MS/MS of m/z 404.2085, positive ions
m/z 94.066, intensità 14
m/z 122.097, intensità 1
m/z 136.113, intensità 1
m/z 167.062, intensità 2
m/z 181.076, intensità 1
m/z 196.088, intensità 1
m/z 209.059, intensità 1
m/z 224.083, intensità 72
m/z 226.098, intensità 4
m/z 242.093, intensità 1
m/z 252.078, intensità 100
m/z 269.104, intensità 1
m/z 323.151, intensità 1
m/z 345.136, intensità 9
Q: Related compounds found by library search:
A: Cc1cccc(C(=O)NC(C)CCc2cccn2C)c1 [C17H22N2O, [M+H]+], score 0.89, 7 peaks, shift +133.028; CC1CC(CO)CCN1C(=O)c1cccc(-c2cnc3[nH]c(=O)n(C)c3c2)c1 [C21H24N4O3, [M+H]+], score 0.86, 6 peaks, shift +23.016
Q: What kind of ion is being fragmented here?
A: [M+H]+
Q: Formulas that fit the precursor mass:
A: C23H25N5O2 (+1.0 ppm), C17H31Cl2N7 (-1.4 ppm), C17H30ClN5O4 (+6.4 ppm), C14H35Cl2N7S (-9.8 ppm); 78 CHNOPSFCl formulas within 10 ppm
Q: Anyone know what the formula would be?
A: C23H25N5O2
Q: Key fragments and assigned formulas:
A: 252.078 C14H10N3O2+, 224.083 C13H10N3O+, 94.066 C6H8N+
Q: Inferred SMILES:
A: c1ccc(CCC(C)NC(=O)c2cccc(-c3cnc4[nH]c(=O)n(C)c4c3)c2)n1C
Q: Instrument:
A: Bruker timsTOF Pro 2
Q: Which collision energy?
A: 40 eV
Q: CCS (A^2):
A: 209.1
